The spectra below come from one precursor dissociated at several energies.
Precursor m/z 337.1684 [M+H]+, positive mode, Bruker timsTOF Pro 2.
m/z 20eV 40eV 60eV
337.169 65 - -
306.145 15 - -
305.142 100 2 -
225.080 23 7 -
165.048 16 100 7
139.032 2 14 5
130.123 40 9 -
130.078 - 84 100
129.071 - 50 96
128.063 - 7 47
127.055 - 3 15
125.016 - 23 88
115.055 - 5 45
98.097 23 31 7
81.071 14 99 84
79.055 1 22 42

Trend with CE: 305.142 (C17H22ClN2O+) dominant early, 130.078 (C10H10+) dominant late.
{"fragments": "305.142 C17H22ClN2O+; 225.080 C11H14ClN2O+; 165.048 C10H10Cl+; 139.032 C8H8Cl+; 130.123 C7H16NO+; 130.078 C10H10+; 129.071 C10H9+; 128.063 C10H8+", "formula": "C18H25ClN2O2", "smiles": "COC1CCC(NC(=O)NC2CC(c3ccc(Cl)cc3)C2)CC1"}
